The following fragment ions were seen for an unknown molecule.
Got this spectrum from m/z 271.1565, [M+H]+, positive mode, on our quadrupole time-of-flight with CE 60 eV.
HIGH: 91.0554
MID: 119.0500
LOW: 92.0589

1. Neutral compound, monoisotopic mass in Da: 270.1481
2. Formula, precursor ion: C15H19N4O+
3. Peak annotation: 119.0500 C8H7O+, 91.0554 C7H7+
4. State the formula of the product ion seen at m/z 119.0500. C8H7O+
5. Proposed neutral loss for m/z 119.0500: C7H12N4
6. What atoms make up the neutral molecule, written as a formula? C15H18N4O
7. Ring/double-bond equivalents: 9
8. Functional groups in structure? amide, benzene ring, pyrrolidine
9. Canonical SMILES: Cc1nc(C2CCN(C(=O)c3ccccc3C)C2)n[nH]1
